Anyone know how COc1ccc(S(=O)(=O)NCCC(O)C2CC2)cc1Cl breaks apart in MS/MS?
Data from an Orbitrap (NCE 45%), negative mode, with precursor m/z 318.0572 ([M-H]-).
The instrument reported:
strong (>30%): 140.003 204.960 219.984 [C7H7ClNO3S-]
medium (5-30%): 83.050 [C5H7O-] 140.998 204.976 217.969 [C7H5ClNO3S-] 318.059 [C13H17ClNO4S-]
